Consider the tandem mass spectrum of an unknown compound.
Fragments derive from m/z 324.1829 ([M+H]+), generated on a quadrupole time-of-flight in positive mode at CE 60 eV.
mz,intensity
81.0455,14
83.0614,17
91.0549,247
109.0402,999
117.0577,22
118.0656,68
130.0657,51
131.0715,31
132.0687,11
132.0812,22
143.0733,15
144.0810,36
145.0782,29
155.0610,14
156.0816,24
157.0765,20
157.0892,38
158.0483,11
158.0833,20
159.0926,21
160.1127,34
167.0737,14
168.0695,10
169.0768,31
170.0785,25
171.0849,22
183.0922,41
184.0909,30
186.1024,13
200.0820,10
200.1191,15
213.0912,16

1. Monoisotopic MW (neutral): 323.1746
2. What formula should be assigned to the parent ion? C18H22N5O+
3. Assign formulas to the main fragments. 183.0922 C12H11N2+, 169.0768 C11H9N2+, 109.0402 C5H5N2O+, 91.0549 C7H7+
4. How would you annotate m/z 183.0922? C12H11N2+
5. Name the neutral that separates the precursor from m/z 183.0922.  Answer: C6H11N3O
6. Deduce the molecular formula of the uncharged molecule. C18H21N5O
7. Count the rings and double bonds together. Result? 11
8. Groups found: amide, benzene ring, pyrazole
9. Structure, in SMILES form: CCCc1c(NC(=O)c2ccnn2C)cnn1-c1cccc(C)c1
